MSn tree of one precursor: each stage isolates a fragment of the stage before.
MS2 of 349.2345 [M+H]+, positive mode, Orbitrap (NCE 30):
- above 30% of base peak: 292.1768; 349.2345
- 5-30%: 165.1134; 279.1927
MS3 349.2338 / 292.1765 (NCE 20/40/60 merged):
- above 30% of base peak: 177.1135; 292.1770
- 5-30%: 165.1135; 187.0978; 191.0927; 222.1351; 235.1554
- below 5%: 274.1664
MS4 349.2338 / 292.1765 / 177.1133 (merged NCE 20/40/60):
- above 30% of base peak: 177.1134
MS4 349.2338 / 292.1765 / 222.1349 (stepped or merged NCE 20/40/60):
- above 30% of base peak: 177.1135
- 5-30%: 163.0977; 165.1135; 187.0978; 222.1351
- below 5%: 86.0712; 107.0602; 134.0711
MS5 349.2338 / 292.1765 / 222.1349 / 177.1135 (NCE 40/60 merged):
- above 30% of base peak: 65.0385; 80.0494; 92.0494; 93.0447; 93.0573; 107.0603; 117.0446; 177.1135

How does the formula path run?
C17H29N6O2+, minus C3H7N gives C14H22N5O2+, minus C5H9NO2 gives C9H13N4+
C17H29N6O2+, minus C3H7N gives C14H22N5O2+, minus C4H6O gives C10H16N5O+, minus CH3NO gives C9H13N4+
Question: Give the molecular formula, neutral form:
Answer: C17H28N6O2
Question: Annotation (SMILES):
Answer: CCCC(=O)NCC(=O)Nc1c(C)nc(N2CCN(C)CC2)nc1C
